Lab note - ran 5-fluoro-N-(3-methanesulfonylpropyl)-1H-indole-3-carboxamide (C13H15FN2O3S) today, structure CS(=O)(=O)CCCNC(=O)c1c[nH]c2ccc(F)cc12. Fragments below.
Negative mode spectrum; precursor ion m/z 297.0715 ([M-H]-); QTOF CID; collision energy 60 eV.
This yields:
strong (>30%): 133.0336 134.0412 [C8H5FN-]
medium (5-30%): 78.9859 [CH3O2S-] 114.0354 [C8H4N-] 159.0359 [C9H4FN2-] 160.0579 161.0276 189.0456
weak (<5%): 63.9620 [O2S-] 132.0262 [C8H3FN-]
Ion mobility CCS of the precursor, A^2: 166.6
